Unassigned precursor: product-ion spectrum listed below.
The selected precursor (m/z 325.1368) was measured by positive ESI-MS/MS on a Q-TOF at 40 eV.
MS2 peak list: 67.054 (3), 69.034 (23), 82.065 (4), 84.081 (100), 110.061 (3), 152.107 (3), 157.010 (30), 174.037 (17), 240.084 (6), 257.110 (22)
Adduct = [M+H]+
Neutral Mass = 324.1285
Precursor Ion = C16H19F2N2O3+
Fragments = 157.010 C7H3F2O2+; 84.081 C5H10N+; 69.034 C4H5O+
Diagnostic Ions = 84.081 = tetrahydropyridinium (piperidine type)
Formula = C16H18F2N2O3
Rdbe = 8
Groups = amide; phenol; benzene ring; piperidine; aryl fluoride
Smiles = O=C(NC1CCN(C(=O)C2CC2)CC1)c1c(F)ccc(O)c1F
